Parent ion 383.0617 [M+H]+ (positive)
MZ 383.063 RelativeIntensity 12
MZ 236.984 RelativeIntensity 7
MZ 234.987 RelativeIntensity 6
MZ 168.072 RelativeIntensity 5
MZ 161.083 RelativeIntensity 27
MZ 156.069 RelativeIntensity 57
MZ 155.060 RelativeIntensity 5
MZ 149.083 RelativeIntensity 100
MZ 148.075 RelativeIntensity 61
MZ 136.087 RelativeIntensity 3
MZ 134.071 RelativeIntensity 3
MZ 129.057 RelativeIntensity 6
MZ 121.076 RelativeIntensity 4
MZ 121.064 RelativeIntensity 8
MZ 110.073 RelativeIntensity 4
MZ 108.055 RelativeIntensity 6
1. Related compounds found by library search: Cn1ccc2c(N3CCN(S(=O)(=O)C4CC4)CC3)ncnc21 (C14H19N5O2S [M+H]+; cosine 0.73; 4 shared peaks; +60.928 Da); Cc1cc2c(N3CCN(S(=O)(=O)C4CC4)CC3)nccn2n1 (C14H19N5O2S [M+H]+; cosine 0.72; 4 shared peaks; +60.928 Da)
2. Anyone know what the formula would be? C17H15BrN6
3. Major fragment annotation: 234.987 C10H8BrN2+; 161.083 C8H9N4+; 156.069 C10H8N2+; 155.060 C10H7N2+; 149.083 C7H9N4+; 148.075 C7H8N4+
4. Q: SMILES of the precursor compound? Cc1n[nH]c2ncc(NCc3c[nH]nc3-c3ccc(Br)cc3)cc12
5. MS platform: Bruker timsTOF Pro 2
6. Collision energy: 40 eV
7. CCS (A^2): 175.8
